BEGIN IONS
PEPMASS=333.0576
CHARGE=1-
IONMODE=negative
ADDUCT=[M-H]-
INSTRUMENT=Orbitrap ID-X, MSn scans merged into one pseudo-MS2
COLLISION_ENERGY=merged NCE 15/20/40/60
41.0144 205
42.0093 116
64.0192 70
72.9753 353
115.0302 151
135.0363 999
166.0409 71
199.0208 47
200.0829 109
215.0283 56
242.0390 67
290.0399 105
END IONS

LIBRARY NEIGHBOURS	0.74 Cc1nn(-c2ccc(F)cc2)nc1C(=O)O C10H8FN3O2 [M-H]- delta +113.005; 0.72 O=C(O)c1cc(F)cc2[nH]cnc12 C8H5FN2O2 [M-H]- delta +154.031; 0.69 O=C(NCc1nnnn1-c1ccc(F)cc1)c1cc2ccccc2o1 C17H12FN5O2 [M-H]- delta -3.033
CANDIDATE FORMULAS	C13H11FN6O2S (+0.2 ppm), C11H5F3N10 (-0.6 ppm), C10H18ClF2N2O4P (-3.6 ppm), C9H20Cl2N4O3S (+4.7 ppm); 52 CHNOPSFCl formulas within 5 ppm
FORMULA	C13H11FN6O2S
RDBE	11
SMILES	Cc1cc(NC(=O)CSc2nnnn2-c2ccccc2F)no1
